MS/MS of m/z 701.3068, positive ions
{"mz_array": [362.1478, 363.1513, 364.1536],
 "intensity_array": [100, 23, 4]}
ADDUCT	[2M+Na]+
FORMULA	C19H21N3O3
INSTRUMENT	Bruker timsTOF Pro 2
COLLISION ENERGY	20 eV
CCS	278.1
